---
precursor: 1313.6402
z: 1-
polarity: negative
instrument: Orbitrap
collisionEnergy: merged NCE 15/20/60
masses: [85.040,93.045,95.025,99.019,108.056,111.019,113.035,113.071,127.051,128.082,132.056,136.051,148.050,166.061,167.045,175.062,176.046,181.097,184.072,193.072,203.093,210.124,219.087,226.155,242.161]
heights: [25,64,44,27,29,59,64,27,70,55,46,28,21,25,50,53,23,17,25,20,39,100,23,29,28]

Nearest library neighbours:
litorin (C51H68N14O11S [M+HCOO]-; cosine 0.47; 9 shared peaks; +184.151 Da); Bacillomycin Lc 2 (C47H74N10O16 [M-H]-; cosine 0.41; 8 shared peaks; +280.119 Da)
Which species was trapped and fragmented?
[M+HCOO]-
Predicted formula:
C59H84N18O14
Key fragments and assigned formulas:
184.072 C7H10N3O3-, 128.082 C5H10N3O-, 127.051 C5H7N2O2-, 113.035 C4H5N2O2-, 111.019 C4H3N2O2-, 99.019 C3H3N2O2-, 93.045 C5H5N2-
Determine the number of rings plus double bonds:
27
Canonical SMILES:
CC(C)CC(NC(=O)C(COC(C)(C)C)NC(=O)C(Cc1ccc(O)cc1)NC(=O)C(CO)NC(=O)C(Cc1c[nH]c2ccccc12)NC(=O)C(Cc1cnc[nH]1)NC(=O)C1CCC(=O)N1)C(=O)NC(CCCN=C(N)N)C(=O)N1CCCC1C(=O)NNC(N)=O
Annotated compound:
goserelin
